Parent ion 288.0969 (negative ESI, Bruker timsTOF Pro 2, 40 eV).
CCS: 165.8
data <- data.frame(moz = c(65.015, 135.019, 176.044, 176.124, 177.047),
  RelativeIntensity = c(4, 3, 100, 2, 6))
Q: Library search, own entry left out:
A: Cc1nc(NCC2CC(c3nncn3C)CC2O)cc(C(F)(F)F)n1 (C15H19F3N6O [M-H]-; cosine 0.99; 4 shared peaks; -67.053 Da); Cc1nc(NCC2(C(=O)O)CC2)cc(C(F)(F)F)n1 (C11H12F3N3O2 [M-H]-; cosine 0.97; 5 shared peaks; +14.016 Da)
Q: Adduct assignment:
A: [M-H]-
Q: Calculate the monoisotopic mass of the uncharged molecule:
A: 289.1038
Q: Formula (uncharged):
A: C12H14F3N3O2
Q: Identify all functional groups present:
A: carboxylic acid, pyrimidine, trifluoromethyl
Q: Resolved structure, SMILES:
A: Cc1nc(NC2CCCC2C(=O)O)cc(C(F)(F)F)n1
